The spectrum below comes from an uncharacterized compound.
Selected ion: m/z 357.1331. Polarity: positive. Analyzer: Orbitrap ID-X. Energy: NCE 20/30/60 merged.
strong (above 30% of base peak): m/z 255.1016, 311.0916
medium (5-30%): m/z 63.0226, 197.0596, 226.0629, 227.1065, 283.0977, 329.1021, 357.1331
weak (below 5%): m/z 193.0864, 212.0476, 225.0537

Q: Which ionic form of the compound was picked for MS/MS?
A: [M+H]+
Q: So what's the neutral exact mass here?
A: 356.1260
Q: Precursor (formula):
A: C20H21O6+
Q: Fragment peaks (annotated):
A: 329.1021 C18H17O6+; 311.0916 C18H15O5+; 283.0977 C17H15O4+; 255.1016 C16H15O3+; 227.1065 C15H15O2+; 226.0629 C14H10O3+; 212.0476 C13H8O3+; 197.0596 C13H9O2+
Q: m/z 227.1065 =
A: C15H15O2+
Q: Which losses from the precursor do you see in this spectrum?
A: C2H4 (ethylene) to 329.1021; C2H6O (ethanol) to 311.0916; C3H6O2 (C3H6O2 (methyl acetate or propionic acid)) to 283.0977
Q: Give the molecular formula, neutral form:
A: C20H20O6
Q: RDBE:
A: 11
Q: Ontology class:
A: Organoheterocyclic compounds > Benzopyrans > 1-benzopyrans
Q: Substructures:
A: ester; methoxy; benzene ring; furan
Q: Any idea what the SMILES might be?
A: CCCc1cc2c(=O)c(-c3ccc(C(=O)OCC)o3)coc2cc1OC
